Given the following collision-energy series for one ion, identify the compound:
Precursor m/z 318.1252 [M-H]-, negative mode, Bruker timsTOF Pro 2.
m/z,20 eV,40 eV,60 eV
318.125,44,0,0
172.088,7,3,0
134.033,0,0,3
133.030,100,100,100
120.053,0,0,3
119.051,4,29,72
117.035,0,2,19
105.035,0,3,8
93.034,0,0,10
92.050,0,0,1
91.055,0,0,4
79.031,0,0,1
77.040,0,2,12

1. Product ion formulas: 133.030 C8H5O2-, 119.051 C8H7O-, 117.035 C8H5O-, 93.034 C6H5O-, 77.040 C6H5-
2. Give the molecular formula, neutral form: C19H17N3O2
3. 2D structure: Cc1cnn(-c2ccccc2)c1NC(=O)C1COc2ccccc21
4. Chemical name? N-(4-methyl-1-phenyl-1H-pyrazol-5-yl)-2,3-dihydro-1-benzofuran-3-carboxamide
